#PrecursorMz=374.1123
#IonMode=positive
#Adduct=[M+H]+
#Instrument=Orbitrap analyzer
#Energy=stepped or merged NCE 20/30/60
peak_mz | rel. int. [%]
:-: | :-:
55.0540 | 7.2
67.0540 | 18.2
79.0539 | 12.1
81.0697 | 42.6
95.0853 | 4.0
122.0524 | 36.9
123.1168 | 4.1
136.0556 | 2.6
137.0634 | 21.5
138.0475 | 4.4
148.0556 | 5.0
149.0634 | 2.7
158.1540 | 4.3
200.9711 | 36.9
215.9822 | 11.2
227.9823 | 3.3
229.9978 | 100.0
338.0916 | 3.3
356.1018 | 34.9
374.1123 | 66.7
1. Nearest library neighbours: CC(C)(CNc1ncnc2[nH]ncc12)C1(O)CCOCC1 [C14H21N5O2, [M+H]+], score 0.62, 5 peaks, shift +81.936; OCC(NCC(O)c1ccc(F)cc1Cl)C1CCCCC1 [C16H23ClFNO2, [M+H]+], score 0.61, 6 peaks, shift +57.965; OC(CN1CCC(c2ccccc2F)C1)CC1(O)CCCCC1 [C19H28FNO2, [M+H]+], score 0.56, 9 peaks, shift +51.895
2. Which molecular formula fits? C17H25BrFNO2
3. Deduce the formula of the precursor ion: C17H26BrFNO2+
4. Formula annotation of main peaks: 356.1018 C17H24BrFNO+; 229.9978 C9H10BrFN+; 200.9711 C8H7BrF+; 137.0634 C8H8FN+; 122.0524 C8H7F+; 81.0697 C6H9+; 79.0539 C6H7+; 67.0540 C5H7+
5. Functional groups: alcohol, secondary amine, benzene ring, aryl fluoride, aryl bromide
6. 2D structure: c1cc(F)c(Br)cc1C(O)CNCC(CO)CC1CCCC1
